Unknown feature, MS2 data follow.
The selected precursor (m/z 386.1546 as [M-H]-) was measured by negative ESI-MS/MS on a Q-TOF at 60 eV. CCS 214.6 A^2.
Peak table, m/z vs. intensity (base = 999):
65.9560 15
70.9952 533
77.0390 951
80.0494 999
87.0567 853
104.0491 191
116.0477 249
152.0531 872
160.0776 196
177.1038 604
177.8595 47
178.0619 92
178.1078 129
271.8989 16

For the [M-H]- case the neutral comes to 386.1546 + 1.0073 = 387.1619 Da.
Formula: C20H25N3O3S, +0.6 ppm, RDBE 10 (one of 95 candidates at 10 ppm).
Main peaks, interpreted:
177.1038 C10H13N2O-, loss of C10H11NO2S
152.0531 C8H10NS-, loss of C12H14N2O3
87.0567 C3H7N2O-, loss of C17H17NO2S
80.0494 C5H6N-, loss of C15H18N2O3S
77.0390 C6H5-, loss of C14H19N3O3S
Result: 4-({2-[3-(4-methyl-1,3-thiazol-2-yl)piperidin-1-yl]propanamido}methyl)benzoic acid | C20H25N3O3S | Cc1csc(C2CCCN(C(C)C(=O)NCc3ccc(C(=O)O)cc3)C2)n1
